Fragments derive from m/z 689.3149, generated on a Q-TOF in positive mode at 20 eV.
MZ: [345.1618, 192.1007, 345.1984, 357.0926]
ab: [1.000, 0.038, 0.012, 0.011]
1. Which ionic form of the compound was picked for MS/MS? [2M+H]+
2. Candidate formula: C19H21FN2O3
3. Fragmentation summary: 192.1007 C11H14NO2+
4. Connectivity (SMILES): CCNC(=O)COc1cccc(CNC(=O)c2cc(C)ccc2F)c1
